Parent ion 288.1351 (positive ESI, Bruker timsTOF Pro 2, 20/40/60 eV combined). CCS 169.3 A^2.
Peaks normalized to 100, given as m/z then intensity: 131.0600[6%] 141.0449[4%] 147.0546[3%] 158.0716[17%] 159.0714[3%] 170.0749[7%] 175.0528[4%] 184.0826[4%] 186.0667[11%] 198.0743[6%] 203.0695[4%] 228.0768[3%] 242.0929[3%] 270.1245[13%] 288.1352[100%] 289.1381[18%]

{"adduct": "[M+H]+", "neutral_mass": "287.1270", "precursor_ion": "C15H18N3O3+", "fragments": "270.1245 C15H16N3O2+; 186.0667 C10H8N3O+; 158.0716 C9H8N3+; 141.0449 C9H5N2+; 131.0600 C8H7N2+", "neutral_losses": "H2O (water) to 270.1245", "formula": "C15H17N3O3", "rdbe": "9", "groups": "aniline nitrogen; benzene ring; pyrazole", "smiles": "C1OCCCC1c1n[nH]c(N)c1-c1ccc2c(c1)OCO2"}
